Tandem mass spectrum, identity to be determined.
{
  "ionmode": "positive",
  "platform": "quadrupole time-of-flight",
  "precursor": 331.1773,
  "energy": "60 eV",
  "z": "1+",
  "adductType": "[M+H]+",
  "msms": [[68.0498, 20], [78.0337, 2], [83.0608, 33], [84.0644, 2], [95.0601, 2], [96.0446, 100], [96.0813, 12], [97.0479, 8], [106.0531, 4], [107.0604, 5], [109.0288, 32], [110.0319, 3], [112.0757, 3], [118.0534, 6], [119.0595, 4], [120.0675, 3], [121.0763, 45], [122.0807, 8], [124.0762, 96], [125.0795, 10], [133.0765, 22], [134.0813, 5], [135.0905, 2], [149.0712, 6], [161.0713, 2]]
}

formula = C17H22N4O3
smiles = CCN1C(=O)CC(CNC(=O)c2ccc(C)o2)C1c1nccn1C
